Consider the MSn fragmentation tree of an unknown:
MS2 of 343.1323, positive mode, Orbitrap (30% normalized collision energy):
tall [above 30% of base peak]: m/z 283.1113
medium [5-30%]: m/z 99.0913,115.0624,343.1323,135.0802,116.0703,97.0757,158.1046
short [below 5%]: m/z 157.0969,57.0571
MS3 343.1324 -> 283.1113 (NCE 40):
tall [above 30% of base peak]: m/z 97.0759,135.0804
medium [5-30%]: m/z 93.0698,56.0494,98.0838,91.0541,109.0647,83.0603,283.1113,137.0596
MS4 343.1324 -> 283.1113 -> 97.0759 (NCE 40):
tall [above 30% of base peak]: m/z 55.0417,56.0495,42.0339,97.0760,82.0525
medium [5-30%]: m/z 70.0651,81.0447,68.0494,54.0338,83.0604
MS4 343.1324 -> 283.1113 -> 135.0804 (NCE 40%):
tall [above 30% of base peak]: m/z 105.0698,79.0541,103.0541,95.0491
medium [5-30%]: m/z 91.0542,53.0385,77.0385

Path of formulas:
C15H23N2O5S+ -(C2H4O2)-> C13H19N2O3S+ -(C8H10O3S)-> C5H9N2+
Question: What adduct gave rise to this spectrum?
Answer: [M+H]+
Question: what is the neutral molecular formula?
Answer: C15H22N2O5S
Question: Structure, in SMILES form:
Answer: COc1ccc(C)cc1S(=O)(=O)N1CCN(CCC(=O)O)CC1
